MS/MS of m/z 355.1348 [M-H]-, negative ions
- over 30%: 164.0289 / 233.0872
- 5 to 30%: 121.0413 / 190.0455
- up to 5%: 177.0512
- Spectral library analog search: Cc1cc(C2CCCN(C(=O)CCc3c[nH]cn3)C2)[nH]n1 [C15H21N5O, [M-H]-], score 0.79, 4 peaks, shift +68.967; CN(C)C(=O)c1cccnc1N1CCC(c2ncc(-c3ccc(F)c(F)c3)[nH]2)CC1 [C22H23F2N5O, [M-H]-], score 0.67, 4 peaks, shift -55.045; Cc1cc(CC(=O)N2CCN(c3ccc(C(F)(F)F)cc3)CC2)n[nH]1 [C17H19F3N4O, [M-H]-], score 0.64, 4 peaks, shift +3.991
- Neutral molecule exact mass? 356.1419
- Neutral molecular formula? C17H20N6OS
- Can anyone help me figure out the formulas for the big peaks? 233.0872 C11H13N4S-; 190.0455 C9H8N3S-; 164.0289 C7H6N3S-
- Neutral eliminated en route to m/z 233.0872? C6H6N2O
- Annotated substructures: amide; piperazine; thiophene; imidazole; pyrimidine
- Enter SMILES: Cc1cc2c(N3CCN(C(=O)CCc4c[nH]cn4)CC3)ncnc2s1
- Name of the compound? 3-(1H-imidazol-4-yl)-1-(4-{6-methylthieno[2,3-d]pyrimidin-4-yl}piperazin-1-yl)propan-1-one
- Instrument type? Bruker timsTOF Pro 2
- Which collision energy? 40 eV
- Collision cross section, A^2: 194.7
